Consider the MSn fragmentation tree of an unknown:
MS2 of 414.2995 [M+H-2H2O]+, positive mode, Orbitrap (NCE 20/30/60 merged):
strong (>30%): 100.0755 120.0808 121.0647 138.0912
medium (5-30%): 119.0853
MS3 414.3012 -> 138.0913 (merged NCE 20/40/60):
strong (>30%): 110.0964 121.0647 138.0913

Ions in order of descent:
C26H40NO3+ -(C18H28O2)-> C8H12NO+
1. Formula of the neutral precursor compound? C26H43NO5
2. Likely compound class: Bile acids, alcohols and derivatives
3. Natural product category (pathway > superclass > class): Terpenoids > Steroids > Cholane steroids
4. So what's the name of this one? Glycodeoxycholic acid
5. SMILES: CC(CCC(=O)NCC(=O)O)C1CCC2C3CCC4CC(O)CCC4(C)C3CC(O)C12C
